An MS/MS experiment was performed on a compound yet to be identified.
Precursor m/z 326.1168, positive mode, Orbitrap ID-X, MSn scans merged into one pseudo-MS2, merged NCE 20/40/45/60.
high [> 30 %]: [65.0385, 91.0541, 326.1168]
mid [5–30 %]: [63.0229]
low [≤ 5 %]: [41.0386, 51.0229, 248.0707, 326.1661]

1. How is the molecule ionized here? [M+H]+
2. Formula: C17H16ClN5
3. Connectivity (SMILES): Clc1nc(NCc2ccccc2)nc(NCc2ccccc2)n1
